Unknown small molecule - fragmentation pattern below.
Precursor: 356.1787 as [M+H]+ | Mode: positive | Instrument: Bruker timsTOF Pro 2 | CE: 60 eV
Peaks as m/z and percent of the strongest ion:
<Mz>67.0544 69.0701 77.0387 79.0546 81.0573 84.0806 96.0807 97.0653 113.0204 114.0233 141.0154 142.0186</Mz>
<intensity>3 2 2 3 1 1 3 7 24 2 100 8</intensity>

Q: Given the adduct [M+H]+, what is the neutral mass? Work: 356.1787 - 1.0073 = 355.1714 Da.
Of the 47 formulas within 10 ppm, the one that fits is C17H23F2N3O3 (+1.9 ppm, RDBE 7).
Observed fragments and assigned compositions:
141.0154 C7H3F2O+, loss of C10H21N3O2
113.0204 C6H3F2+, loss of C11H21N3O3
97.0653 C6H9O+, loss of C11H15F2N3O2
This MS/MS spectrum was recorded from CN(C)C1(CNC(=O)CNC(=O)c2cc(F)cc(F)c2)CCOCC1, which has the formula C17H23F2N3O3.
